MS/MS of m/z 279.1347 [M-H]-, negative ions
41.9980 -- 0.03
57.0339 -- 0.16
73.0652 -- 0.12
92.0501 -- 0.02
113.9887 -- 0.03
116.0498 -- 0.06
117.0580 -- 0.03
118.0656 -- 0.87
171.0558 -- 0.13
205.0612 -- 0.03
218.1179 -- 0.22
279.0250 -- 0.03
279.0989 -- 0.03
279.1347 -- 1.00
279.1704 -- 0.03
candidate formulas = C12H22F2N2OS (-0.4 ppm), C14H20N2O4 (-1.2 ppm), C9H21ClN6O2 (+1.9 ppm), C8H21N6O3P (+2.5 ppm), C15H21FN2S (+3.7 ppm); 6 CHNOPSFCl formulas within 5 ppm
formula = C14H20N2O4
fragments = 218.1179 C13H16NO2-; 171.0558 C10H7N2O-; 118.0656 C8H8N-; 73.0652 C4H9O-; 57.0339 C3H5O-
smiles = CC(C)(C)OC(=O)Nc1ccc(C(N)CC(=O)O)cc1
instrument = Orbitrap ID-X
collision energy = NCE 20/30/60 merged
